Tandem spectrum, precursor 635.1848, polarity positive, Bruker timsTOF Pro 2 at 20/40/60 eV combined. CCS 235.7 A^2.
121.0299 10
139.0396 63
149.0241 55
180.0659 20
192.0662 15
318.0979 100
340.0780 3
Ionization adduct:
[2M+H]+
What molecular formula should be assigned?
C16H15NO6
Can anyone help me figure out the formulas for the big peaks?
318.0979 C16H16NO6+, 192.0662 C10H10NO3+, 180.0659 C9H10NO3+, 149.0241 C8H5O3+, 139.0396 C7H7O3+, 121.0299 C7H5O2+
Structure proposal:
Cc1oc(CN(C)C(=O)c2cccc3c2OCO3)cc1C(=O)O
